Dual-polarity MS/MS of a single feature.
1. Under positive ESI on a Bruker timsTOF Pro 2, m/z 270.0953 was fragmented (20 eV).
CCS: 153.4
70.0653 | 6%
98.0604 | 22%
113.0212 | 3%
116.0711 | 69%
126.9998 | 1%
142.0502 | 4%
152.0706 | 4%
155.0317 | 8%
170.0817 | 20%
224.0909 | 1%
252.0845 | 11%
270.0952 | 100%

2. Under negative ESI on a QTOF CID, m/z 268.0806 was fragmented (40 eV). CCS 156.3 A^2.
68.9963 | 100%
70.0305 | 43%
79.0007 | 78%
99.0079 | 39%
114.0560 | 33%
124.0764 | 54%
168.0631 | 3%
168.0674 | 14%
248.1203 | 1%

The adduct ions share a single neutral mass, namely 269.0880 from 270.0953 as [M+H]+; 269.0879 from 268.0806 as [M-H]-.
Provide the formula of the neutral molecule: C10H14F3NO4. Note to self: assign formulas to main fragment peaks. from the [M+H]+ precursor, 252.0845 C10H13F3NO3+, 170.0817 C8H12NO3+, 155.0317 C5H6F3O2+, 116.0711 C5H10NO2+, 98.0604 C5H8NO+. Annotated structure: FC(F)(F)COCCC(=O)N1CCC(C(=O)O)C1.
